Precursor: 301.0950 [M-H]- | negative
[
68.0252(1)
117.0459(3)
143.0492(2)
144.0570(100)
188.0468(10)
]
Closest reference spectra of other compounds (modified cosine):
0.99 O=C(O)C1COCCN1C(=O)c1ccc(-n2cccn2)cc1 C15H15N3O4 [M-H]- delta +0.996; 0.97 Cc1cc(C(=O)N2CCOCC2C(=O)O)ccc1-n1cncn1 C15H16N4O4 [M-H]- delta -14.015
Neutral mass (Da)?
302.1015
Which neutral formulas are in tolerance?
C14H20ClFN2S (+1.0 ppm), C14H14N4O4 (+2.6 ppm), C13H19ClN2O4 (-3.5 ppm), C10H20ClFN2O5 (-7.3 ppm), C9H12F2N8O2 (-9.4 ppm); 48 CHNOPSFCl formulas within 10 ppm
Formula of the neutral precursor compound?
C14H14N4O4
Annotated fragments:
144.0570 C8H6N3-
Elucidated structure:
O=C(O)C1COCCN1C(=O)c1ccc(-n2cncn2)cc1
MS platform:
Bruker timsTOF Pro 2
Collision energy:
40 eV
Collision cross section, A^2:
174.4
